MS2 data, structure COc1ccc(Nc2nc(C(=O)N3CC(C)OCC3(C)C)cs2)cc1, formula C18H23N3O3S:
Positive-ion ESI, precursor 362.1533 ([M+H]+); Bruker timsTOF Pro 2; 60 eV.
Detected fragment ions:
HIGH [over 30%]: m/z 165.0254 [C8H7NOS+],150.0019 [C7H4NOS+],134.0613
MID [5 to 30%]: m/z 164.0179 [C8H6NOS+],120.0452 [C7H6NO+],190.0205 [C9H6N2OS+],205.0443 [C10H9N2OS+],107.0501 [C7H7O+],174.0256 [C9H6N2S+],77.0394 [C6H5+],148.9940 [C7H3NOS+],122.0067,162.0263 [C8H6N2S+],134.0068
LOW [up to 5%]: m/z 178.0333 [C9H8NOS+],217.0308,135.0601,233.0388 [C11H9N2O2S+],136.0227,119.0374
CCS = 192.2
